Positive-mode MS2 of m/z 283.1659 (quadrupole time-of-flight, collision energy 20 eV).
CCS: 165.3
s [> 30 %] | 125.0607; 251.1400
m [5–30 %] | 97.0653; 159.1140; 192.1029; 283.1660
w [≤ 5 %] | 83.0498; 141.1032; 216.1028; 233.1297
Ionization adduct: [M+H]+. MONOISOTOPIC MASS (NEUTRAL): 282.1580. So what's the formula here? C14H22N2O4. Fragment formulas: 251.1400 C13H19N2O3+; 233.1297 C13H17N2O2+; 192.1029 C11H14NO2+; 159.1140 C7H15N2O2+; 125.0607 C7H9O2+; 97.0653 C6H9O+. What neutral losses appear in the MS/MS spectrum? CH4O (methanol) to 251.1400. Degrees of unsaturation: 5. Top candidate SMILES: COCc1ccc(CN2CCCC(O)(CC(N)=O)C2)o1.
